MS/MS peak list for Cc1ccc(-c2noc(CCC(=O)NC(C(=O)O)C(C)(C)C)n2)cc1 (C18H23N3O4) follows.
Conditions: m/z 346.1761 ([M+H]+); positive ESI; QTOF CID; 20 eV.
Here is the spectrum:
tall, over 30% | 168.1029 [C9H14NO2+] / 214.1083 / 215.0823 [C12H11N2O2+]
medium, 5 to 30% | 100.0402 [C4H6NO2+] / 187.0871 [C11H11N2O+] / 300.1715 [C17H22N3O2+] / 346.1778 [C18H24N3O4+]
short, up to 5% | 86.0970 [C5H12N+] / 115.0761 [C6H11O2+] / 186.1135 [C9H16NO3+] / 328.1655 [C18H22N3O3+]
